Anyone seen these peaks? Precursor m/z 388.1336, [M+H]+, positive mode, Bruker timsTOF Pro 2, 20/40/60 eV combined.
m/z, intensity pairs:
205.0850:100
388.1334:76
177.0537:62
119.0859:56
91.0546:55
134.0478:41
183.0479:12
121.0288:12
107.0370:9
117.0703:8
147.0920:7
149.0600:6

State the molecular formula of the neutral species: C19H21N3O4S. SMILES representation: CCOc1ccc(-c2nnc(NS(=O)(=O)c3cccc(C(C)C)c3)o2)cc1. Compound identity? N-[5-(4-ethoxyphenyl)-1,3,4-oxadiazol-2-yl]-3-(propan-2-yl)benzene-1-sulfonamide.
